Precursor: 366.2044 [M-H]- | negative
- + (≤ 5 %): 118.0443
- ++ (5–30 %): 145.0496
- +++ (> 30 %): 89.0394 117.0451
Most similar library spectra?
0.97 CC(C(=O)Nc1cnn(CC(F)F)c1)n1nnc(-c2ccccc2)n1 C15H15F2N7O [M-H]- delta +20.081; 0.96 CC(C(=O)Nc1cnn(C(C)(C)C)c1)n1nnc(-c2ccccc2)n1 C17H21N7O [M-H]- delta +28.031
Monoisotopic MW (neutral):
367.2121
Formula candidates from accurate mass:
C19H25N7O (-1.0 ppm), C16H31F2N3O2S (+3.2 ppm), C16H26FN7O2 (-4.2 ppm), C19H30FN3OS (+6.3 ppm); 36 CHNOPSFCl formulas within 10 ppm
From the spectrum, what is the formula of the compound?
C19H25N7O
Identify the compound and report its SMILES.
CC(C)Cn1ncc(NC(=O)C(C)n2nnc(-c3ccccc3)n2)c1CC
Which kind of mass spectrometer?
Bruker timsTOF Pro 2
CE:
60 eV
Collision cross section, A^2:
224.4
